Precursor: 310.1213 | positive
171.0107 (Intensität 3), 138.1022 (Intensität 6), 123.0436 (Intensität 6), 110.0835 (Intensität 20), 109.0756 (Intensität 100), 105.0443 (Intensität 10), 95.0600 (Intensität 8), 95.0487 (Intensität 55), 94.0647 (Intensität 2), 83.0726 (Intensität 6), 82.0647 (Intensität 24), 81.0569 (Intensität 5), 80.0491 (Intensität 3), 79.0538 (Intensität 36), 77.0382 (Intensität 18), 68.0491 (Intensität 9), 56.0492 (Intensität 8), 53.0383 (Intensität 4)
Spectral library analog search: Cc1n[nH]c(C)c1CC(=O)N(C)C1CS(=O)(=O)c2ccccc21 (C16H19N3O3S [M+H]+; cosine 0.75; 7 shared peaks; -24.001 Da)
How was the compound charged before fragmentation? [M+H]+
Formula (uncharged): C14H19N3O3S
Top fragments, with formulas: 138.1022 C7H12N3+, 110.0835 C6H10N2+, 109.0756 C6H9N2+, 105.0443 C6H5N2+, 95.0600 C5H7N2+, 95.0487 C6H7O+, 79.0538 C6H7+, 77.0382 C6H5+
Putative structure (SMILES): COc1ccccc1S(=O)(=O)N(C)Cc1cnn(C)c1C
MS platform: Orbitrap ID-X
Energy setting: NCE 60%
